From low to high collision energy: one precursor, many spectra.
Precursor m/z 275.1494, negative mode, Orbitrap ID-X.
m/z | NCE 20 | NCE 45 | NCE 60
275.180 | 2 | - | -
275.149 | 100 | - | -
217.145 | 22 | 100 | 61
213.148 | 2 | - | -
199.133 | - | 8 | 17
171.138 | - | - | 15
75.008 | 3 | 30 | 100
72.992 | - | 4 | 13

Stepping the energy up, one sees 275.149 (C13H23O6-) lose its lead to 75.008 (C2H3O3-).
Which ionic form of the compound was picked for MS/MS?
[M-H]-
Main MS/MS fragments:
217.145 C11H21O4-, 199.133 C11H19O3-, 171.138 C10H19O2-, 75.008 C2H3O3-, 72.992 C2HO3-
Formula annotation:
C13H24O6
2D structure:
C(CCCCCCCCOCC(=O)O)OCC(=O)O
